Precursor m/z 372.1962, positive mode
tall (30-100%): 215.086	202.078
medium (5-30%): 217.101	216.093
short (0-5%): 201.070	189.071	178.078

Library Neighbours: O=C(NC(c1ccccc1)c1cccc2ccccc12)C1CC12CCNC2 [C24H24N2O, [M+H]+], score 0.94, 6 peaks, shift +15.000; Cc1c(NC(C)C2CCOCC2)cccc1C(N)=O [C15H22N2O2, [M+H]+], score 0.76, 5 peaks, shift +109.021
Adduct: [M+H]+
Neutral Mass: 371.1885
Formula: C25H25NO2
Precursor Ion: C25H26NO2+
Fragments: 217.101 C17H13+; 216.093 C17H12+; 215.086 C17H11+
Smiles: C1(C(=O)NC(c2ccccc2)c2cccc3ccccc23)CC12CCOCC2
Instrument: Bruker timsTOF Pro 2
Collision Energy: 60 eV
Ccs: 191.0
